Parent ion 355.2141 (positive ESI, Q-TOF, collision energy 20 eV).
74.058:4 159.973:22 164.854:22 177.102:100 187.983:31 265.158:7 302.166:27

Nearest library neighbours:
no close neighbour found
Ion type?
[M+H]+
Neutral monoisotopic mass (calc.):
354.2056
Give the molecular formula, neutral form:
C20H26N4O2
What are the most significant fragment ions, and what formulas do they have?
177.102 C10H13N2O+
Degrees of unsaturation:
10
Elucidated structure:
c1(NC(=O)c2cnn(C3CCCC3)c2C)ccccc1C(=O)NC(C)C
